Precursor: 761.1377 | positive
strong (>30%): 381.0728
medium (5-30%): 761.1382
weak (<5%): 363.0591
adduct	[2M+H]+
formula	C14H15F3N2O5S
instrument	Bruker timsTOF Pro 2
collision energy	20 eV
ccs	255.9
